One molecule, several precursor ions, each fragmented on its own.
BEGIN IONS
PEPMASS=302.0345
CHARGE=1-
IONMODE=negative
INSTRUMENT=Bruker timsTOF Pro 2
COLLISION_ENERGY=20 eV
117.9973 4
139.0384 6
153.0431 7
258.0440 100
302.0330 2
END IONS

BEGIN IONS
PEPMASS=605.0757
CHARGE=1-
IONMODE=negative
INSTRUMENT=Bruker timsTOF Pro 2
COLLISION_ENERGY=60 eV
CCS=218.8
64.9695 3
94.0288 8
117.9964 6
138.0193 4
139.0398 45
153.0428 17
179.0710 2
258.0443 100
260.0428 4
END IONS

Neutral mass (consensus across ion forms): 303.0418 from 302.0345 as [M-H]-, 303.0415 from 605.0757 as [2M-H]-
Proposed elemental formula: C11H13NO7S
Assign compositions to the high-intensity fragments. from the [2M-H]- precursor, 258.0443 C10H12NO5S-; 139.0398 C7H7O3-; 117.9964 C3H4NO2S-
Translate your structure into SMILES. C1C(C(=O)O)CN1S(=O)(=O)c1cc(C(=O)OC)c(C)o1
